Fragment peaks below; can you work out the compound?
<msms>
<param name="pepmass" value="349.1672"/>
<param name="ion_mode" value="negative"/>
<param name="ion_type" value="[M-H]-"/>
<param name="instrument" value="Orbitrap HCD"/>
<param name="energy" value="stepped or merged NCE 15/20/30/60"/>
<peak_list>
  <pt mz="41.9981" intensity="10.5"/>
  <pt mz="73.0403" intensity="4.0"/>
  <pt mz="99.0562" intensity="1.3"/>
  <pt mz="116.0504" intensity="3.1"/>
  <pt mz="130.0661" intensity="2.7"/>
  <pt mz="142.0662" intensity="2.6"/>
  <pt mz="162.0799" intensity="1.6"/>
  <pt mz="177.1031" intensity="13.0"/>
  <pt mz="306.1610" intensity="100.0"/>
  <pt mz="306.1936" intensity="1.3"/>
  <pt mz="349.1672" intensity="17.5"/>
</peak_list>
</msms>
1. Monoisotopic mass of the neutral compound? 350.1743
2. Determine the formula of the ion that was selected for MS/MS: C20H21N4O2-
3. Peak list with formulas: 306.1610 C19H20N3O-; 177.1031 C10H13N2O-; 41.9981 CNO-
4. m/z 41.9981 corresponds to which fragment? CNO-
5. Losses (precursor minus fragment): CHNO (isocyanic acid) to 306.1610
6. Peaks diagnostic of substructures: 41.9981 = cyanate
7. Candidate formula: C20H22N4O2
8. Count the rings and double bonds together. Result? 12
9. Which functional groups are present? amide, urea, benzene ring, indole
10. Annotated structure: CC(NC(=O)C(Cc1c[nH]c2ccccc12)NC(N)=O)c1ccccc1
